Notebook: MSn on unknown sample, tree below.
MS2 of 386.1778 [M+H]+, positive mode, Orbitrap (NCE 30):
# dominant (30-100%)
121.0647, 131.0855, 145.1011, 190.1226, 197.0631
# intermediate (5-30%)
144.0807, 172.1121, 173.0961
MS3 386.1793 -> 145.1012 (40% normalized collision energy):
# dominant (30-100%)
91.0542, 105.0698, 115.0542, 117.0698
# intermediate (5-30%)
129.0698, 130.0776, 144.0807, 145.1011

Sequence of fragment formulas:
C22H28NO3S+ -(C11H15NO3S)-> C11H13+
What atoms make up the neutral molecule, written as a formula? C22H27NO3S. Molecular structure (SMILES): CCS(=O)(=O)c1ccc(C(C)NC(=O)C2(c3cccc(C)c3)CCC2)cc1.
